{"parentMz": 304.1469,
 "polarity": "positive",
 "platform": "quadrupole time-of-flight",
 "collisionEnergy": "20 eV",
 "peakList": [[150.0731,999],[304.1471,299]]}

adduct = [M+H]+
neutral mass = 303.1394
formula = C13H19F2N3O3
fragments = 150.0731 C6H10F2NO+
smiles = FC1(F)COCCN(Cc2nnc(C3CCCOC3)o2)C1
